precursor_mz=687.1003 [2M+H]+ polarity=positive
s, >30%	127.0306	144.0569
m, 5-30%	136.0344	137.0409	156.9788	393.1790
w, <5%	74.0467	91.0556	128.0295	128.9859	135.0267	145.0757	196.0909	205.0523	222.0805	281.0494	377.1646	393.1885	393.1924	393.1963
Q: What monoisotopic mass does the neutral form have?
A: 343.0461
Q: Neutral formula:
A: C13H14FN3O3S2
Q: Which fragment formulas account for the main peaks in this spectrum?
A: 144.0569 C5H7FN3O+; 127.0306 C5H4FN2O+
Q: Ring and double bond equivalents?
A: 8
Q: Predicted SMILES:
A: Cc1[nH]nc(C(=O)NC2CC(C)S(=O)(=O)c3sccc32)c1F
Q: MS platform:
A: Bruker timsTOF Pro 2
Q: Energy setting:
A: 60 eV
Q: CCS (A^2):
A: 243.5
